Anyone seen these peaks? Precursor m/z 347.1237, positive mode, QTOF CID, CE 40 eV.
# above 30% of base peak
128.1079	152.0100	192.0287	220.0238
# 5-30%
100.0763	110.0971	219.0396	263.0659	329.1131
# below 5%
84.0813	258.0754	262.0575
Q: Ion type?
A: [M+H]+
Q: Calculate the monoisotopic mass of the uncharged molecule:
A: 346.1151
Q: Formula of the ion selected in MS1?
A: C18H20FN2O2S+
Q: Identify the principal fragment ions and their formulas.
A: 329.1131 C18H18FN2OS+, 263.0659 C13H12FN2OS+, 220.0238 C11H7FNOS+, 219.0396 C11H8FN2S+, 192.0287 C10H7FNS+, 128.1079 C7H14NO+, 110.0971 C7H12N+, 100.0763 C5H10NO+
Q: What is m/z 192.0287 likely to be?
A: C10H7FNS+
Q: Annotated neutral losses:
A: H2O (water) to 329.1131
Q: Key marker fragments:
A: 100.0763 = methylene-morpholinium
Q: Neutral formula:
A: C18H19FN2O2S
Q: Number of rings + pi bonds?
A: 10
Q: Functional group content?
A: amide, benzene ring, morpholine, thiazole, aryl fluoride
Q: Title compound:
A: 2-[4-(4-fluorophenyl)-1,3-thiazol-2-yl]-1-{5-oxa-8-azaspiro[3.5]nonan-8-yl}ethan-1-one
Q: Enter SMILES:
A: O=C(Cc1nc(-c2ccc(F)cc2)cs1)N1CCOC2(CCC2)C1
